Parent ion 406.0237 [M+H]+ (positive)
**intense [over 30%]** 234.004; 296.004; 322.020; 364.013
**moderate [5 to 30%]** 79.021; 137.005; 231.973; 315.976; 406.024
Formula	C18H15NO4S3
Fragments	364.013 C16H14NO3S3+, 322.020 C14H12NO4S2+, 296.004 C12H10NO4S2+
Class	Organoheterocyclic compounds > Thienopyridines
Groups	lactam; sulfone; methoxy; benzene ring; thiophene
Smiles	COc1ccc(S(=O)(=O)c2csc3c2NC(=O)CC3c2ccsc2)cc1
Instrument	Orbitrap ID-X
Collision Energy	30% (normalized)
